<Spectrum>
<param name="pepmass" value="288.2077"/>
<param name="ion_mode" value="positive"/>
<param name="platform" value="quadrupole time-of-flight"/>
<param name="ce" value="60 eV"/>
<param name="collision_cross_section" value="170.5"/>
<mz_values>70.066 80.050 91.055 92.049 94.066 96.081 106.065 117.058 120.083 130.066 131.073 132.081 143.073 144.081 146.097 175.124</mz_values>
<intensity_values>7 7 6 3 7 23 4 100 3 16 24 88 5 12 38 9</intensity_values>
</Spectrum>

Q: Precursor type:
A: [M+H]+
Q: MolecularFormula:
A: C17H25N3O
Q: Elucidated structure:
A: O=C(CN1CCC(c2ccccn2)CC1)N1CCCCC1
